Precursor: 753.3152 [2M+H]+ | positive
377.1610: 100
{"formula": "C21H20N4O3", "instrument": "Bruker timsTOF Pro 2", "collision_energy": "20 eV", "ccs": "265.2"}
